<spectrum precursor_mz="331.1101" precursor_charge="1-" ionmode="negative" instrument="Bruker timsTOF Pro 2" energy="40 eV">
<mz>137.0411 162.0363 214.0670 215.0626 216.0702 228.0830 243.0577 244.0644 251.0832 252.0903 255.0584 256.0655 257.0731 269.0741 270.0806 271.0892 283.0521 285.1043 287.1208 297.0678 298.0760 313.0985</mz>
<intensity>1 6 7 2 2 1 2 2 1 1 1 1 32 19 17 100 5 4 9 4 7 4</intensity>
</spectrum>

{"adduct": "[M-H]-", "formula": "C17H17FN2O4", "smiles": "COc1ccc(C=Cc2nc(C)c(CCC(=O)O)c(=O)[nH]2)cc1F"}
